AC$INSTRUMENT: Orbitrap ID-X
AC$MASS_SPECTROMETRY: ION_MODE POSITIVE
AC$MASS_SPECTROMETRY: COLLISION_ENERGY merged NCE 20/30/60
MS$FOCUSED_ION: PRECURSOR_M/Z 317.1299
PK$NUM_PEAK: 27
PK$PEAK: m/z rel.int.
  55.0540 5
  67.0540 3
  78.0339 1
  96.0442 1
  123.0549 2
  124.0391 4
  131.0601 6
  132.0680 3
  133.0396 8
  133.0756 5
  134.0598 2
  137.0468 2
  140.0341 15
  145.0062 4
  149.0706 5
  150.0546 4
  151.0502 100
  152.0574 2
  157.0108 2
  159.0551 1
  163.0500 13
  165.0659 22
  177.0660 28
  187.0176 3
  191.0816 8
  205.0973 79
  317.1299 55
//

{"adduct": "[M+H]+", "formula": "C17H17FN2O3", "smiles": "O=C(O)c1ccc(N2CCC(Oc3ccc(F)cc3)CC2)nc1", "name": "6-[4-(4-fluorophenoxy)piperidin-1-yl]pyridine-3-carboxylic acid"}
